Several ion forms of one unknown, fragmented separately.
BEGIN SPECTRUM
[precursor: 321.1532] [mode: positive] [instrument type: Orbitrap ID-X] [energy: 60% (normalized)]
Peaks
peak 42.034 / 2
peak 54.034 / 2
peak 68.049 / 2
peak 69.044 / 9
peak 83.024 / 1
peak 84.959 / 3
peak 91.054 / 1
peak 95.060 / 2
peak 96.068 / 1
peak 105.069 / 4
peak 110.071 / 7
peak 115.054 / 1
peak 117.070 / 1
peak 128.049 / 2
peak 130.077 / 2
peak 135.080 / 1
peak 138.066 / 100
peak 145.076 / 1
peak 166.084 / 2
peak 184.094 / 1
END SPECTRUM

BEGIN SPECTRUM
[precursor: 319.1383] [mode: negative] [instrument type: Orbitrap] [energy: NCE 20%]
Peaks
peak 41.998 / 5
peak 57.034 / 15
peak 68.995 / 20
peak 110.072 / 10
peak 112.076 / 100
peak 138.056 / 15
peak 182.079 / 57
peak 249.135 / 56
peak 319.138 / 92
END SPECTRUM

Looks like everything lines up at 320.1459 from 321.1532 as [M+H]+, 320.1456 from 319.1383 as [M-H]- neutral.
- Which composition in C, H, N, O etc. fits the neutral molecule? C13H19F3N4O2
- Note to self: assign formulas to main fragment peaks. from the [M+H]+ precursor, 138.066 C6H8N3O+, 110.071 C5H8N3+, 69.044 C3H5N2+
- Tentative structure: Cc1cc(NC(=O)N2CCCC(O)(C(F)(F)F)CC2)n(C)n1
